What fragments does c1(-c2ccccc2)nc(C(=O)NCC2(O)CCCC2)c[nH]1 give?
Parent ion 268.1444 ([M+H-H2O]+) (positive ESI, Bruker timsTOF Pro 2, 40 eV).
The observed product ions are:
81.0700 9 C6H9+
116.0502 24
143.0619 7 C9H7N2+
171.0561 100 C10H7N2O+
